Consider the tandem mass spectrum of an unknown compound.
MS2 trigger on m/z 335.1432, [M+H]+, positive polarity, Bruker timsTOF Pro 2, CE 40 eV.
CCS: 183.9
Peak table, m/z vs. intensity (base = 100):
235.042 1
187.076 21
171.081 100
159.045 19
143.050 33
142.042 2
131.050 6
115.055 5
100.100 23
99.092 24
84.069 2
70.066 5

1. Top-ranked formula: C17H22N2O3S
2. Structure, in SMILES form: C1CN(S(=O)(=O)c2ccc3cc(OCC)ccc3c2)CCN1C
3. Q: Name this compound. 1-[(6-ethoxynaphthalen-2-yl)sulfonyl]-4-methylpiperazine
